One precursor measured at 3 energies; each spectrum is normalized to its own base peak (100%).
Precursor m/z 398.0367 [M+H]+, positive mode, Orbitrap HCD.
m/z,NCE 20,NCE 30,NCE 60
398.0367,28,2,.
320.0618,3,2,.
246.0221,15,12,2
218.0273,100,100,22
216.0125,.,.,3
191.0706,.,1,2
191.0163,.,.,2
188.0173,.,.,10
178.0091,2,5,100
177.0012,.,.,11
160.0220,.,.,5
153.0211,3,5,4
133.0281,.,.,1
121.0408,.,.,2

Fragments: 218.0273 C11H8NO2S+
Formula: C19H12ClN3O3S
Smiles: s1cc(-c2ccc3c(c2)OCO3)nc1Cc1nc(-c2ccccc2Cl)no1
